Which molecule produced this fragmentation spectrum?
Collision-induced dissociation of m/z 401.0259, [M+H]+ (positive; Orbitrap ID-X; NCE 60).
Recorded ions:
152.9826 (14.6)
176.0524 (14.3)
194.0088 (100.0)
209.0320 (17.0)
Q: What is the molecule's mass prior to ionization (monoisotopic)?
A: 400.0185
Q: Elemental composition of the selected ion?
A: C16H15F2N2O2S3+
Q: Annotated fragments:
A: 194.0088 C9H8NS2+
Q: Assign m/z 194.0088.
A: C9H8NS2+
Q: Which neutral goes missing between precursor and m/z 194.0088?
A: C7H7F2NO2S
Q: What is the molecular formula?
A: C16H14F2N2O2S3
Q: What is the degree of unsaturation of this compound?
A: 10
Q: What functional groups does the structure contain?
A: aniline nitrogen; sulfonamide; benzene ring; thiophene; thiazole; aryl fluoride
Q: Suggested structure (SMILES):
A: CCc1nc(-c2cc(S(=O)(=O)Nc3ccc(F)cc3F)c(C)s2)cs1
